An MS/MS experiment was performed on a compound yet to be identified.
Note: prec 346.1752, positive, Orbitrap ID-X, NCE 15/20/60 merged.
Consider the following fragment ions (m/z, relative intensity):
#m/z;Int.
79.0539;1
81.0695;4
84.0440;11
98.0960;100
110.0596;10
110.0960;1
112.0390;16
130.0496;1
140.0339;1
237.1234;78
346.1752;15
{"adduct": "[M+H]+", "fragments": "237.1234 C12H17N2O3+; 112.0390 C5H6NO2+; 98.0960 C6H12N+", "formula": "C18H23N3O4", "rdbe": "9", "groups": "amide; imide; pyridine; piperidine", "smiles": "Cc1cccnc1OCC1CCN(C(=O)CN2C(=O)CCC2=O)CC1"}
